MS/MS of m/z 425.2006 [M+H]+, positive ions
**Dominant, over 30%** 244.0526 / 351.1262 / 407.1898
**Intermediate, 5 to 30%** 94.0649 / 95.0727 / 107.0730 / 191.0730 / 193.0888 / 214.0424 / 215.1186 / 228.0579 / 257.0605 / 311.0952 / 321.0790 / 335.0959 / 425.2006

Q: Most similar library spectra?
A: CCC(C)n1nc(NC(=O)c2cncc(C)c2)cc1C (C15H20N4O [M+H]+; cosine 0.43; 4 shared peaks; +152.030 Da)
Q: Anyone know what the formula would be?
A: C25H29ClN2O2
Q: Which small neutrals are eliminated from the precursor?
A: H2O (water) to 407.1898
Q: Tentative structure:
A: COc1ccccc1-n1nc(C2CC(C)(C)OC(C)(C)C2)cc1-c1ccc(Cl)cc1
Q: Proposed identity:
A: Cav 2.2 blocker 1
Q: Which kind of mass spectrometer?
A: Orbitrap ID-X
Q: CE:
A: merged NCE 20/30/60
